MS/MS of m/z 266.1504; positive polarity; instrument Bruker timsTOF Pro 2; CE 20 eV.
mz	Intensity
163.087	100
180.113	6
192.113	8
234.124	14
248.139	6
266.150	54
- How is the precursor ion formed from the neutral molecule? [M+H]+
- Possible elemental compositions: C13H19N3O3 (+1.8 ppm), C8H20ClN7O (+5.0 ppm), C13H19F4N (-8.4 ppm); 10 CHNOPSFCl formulas within 10 ppm
- Top-ranked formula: C13H19N3O3
- State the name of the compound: methyl 3-({7-methyl-5H,6H,7H,8H-imidazo[1,2-a]pyridin-2-yl}formamido)propanoate
- Structure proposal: COC(=O)CCNC(=O)c1cn2c(n1)CC(C)CC2
